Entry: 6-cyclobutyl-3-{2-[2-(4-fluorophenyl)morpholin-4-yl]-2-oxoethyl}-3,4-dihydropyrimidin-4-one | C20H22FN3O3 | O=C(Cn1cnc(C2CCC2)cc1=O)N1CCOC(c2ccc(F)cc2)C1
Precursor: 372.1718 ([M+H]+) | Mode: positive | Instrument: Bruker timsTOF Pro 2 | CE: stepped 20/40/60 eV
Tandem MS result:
# major [> 30 %]
372.173 [C20H23FN3O3+]
# moderate [5–30 %]
96.045 [C5H6NO+]	135.056	163.051	191.082	194.098 [C11H13FNO+]	344.141 [C18H19FN3O3+]
# minor [≤ 5 %]
163.088
CCS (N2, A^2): 195.8
